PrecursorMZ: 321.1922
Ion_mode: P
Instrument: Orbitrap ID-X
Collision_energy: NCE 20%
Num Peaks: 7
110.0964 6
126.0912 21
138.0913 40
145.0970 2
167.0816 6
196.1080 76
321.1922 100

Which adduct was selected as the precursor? [M+H]+
Elemental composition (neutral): C16H24N4O3
Molecular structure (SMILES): C1(=O)C2CN(Cc3nc(C(C)(C)C)co3)CCN2C(=O)N1CC
